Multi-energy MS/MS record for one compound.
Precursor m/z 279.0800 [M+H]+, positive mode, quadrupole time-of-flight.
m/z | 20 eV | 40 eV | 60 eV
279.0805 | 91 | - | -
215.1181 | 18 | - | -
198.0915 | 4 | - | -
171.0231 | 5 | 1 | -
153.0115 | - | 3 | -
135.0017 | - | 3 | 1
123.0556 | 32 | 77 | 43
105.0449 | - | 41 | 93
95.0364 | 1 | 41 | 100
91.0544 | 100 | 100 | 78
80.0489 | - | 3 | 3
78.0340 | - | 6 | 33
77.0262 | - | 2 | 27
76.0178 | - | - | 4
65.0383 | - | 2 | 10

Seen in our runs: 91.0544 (C7H7+) tops the low-energy scan, 95.0364 (C5H5NO+) tops the high-energy scan.
1. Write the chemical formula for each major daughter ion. 123.0556 C6H7N2O+; 105.0449 C6H5N2+; 95.0364 C5H5NO+; 91.0544 C7H7+; 78.0340 C5H4N+; 77.0262 C5H3N+
2. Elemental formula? C13H14N2O3S
3. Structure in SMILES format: O=S(=O)(Cc1ccccc1)NCc1ccnc(O)c1
